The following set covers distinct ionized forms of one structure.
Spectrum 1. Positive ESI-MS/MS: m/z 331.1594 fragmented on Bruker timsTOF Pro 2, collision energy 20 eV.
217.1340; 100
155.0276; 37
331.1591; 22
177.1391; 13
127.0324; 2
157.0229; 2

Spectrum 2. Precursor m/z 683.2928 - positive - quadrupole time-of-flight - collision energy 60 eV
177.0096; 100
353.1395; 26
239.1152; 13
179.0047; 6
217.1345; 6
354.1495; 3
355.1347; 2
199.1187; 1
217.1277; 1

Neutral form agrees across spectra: 330.1521 from 331.1594 as [M+H]+, 330.1518 from 683.2928 as [2M+Na]+.
Formula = C17H22N4OS
Fragments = from the [2M+Na]+ precursor, 239.1152 C13H16N2NaO+; 177.0096 C6H6N2NaOS+
Smiles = Cn1ccnc1SCC(=O)Nc1ccccc1N1CCCCC1
